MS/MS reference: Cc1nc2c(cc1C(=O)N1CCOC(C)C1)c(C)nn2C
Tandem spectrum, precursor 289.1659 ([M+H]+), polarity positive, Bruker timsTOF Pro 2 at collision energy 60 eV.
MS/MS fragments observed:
Strong (30-100%):
92.0503 116.0505 118.0533 119.0613 120.0573 133.0771 144.0561 160.0876
Medium (5-30%):
65.0388 77.0389 78.0341 106.0654 117.0511 131.0615 132.0684 134.0739 145.0638 149.0712 158.0716
